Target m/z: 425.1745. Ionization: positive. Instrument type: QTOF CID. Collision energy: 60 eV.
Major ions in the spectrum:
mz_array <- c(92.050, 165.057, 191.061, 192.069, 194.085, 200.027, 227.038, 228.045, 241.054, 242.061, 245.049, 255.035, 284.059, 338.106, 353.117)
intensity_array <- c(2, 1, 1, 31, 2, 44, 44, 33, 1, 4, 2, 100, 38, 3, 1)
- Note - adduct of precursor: [M+H]+
- Neutral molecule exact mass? 424.1666
- Report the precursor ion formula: C23H26ClN4O2+
- Top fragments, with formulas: 338.106 C19H17ClN3O+, 284.059 C15H11ClN3O+, 227.038 C13H8ClN2+, 192.069 C13H8N2+
- Can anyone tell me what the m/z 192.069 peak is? C13H8N2+
- Precursor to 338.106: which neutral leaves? C4H9NO
- Give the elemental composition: C23H25ClN4O2
- RDBE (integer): 13
- Which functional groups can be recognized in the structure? amide; benzene ring; piperidine; imidazole; aryl chloride
- Compound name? N-{1-[1-(4-chlorophenyl)-1H-1,3-benzodiazole-6-carbonyl]piperidin-4-yl}butanamide
- Structure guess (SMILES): CCCC(=O)NC1CCN(C(=O)c2ccc3ncn(-c4ccc(Cl)cc4)c3c2)CC1
